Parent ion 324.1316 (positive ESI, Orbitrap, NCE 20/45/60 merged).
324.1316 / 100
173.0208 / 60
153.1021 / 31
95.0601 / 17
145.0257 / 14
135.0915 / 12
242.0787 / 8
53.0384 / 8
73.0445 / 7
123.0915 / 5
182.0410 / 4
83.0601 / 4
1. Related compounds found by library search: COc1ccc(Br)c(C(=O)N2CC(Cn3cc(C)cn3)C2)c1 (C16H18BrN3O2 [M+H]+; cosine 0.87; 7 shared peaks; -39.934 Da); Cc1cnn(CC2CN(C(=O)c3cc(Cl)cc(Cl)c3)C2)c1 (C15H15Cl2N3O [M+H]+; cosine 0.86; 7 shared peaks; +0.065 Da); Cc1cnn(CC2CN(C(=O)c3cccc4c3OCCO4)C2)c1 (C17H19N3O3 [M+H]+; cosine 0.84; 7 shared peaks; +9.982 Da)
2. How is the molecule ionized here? [M+H]+
3. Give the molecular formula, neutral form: C16H16F3N3O
4. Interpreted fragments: 173.0208 C8H4F3O+; 145.0257 C7H4F3+; 95.0601 C5H7N2+
5. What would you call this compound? 4-methyl-1-({1-[2-(trifluoromethyl)benzoyl]azetidin-3-yl}methyl)-1H-pyrazole
6. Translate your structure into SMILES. Cc1cnn(CC2CN(C(=O)c3ccccc3C(F)(F)F)C2)c1
